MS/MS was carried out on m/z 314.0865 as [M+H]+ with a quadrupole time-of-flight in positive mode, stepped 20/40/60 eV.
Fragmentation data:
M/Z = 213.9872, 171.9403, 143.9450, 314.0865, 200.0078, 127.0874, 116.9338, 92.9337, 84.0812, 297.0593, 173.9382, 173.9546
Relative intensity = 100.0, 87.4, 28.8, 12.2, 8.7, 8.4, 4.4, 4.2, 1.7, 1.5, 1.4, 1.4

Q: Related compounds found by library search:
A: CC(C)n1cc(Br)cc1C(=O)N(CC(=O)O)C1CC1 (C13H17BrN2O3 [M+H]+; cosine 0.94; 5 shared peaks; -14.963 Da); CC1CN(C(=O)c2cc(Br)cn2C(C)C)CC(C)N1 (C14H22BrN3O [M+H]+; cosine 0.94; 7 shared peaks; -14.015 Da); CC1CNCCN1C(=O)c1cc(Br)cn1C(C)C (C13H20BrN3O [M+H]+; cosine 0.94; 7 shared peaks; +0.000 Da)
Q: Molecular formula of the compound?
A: C13H20BrN3O
Q: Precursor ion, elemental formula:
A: C13H21BrN3O+
Q: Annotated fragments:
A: 213.9872 C8H9BrNO+; 171.9403 C5H3BrNO+; 143.9450 C4H3BrN+; 127.0874 C6H11N2O+
Q: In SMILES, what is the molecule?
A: C1CC(N)CCN1C(=O)c1cc(Br)cn1C(C)C
